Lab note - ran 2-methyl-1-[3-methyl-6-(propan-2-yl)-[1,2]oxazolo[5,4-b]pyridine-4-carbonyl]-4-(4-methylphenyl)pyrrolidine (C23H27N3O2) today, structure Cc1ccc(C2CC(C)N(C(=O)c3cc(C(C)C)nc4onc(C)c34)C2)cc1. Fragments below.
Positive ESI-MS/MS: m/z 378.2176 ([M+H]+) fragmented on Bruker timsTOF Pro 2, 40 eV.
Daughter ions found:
# Abundant (over 30%)
105.0706	205.0909	220.1091	232.1089	336.1717
# Less abundant (5 to 30%)
131.0867	144.0943	159.1180	190.0728	203.0823	305.1293	321.1476
Ion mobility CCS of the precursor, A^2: 201.2
